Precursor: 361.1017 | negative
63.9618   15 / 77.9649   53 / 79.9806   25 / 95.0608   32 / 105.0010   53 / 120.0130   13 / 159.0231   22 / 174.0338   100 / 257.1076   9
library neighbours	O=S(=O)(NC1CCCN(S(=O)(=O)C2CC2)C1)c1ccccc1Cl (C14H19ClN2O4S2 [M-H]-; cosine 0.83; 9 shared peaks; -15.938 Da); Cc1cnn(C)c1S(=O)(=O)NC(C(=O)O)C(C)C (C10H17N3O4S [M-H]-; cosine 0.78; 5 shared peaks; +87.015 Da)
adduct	[M-H]-
formula	C13H22N4O4S2
smiles	N(C1CCCN(S(=O)(=O)C2CC2)C1)S(=O)(=O)c1c(C)cnn1C
instrument	Bruker timsTOF Pro 2
collision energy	60 eV
ccs	175.6
